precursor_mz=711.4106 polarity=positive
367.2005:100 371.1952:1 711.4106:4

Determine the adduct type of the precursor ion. [2M+Na]+. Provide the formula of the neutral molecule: C20H28N2O3. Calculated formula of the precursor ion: C40H56N4NaO6+. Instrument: Bruker timsTOF Pro 2. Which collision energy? stepped 20/40/60 eV. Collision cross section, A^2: 269.4.
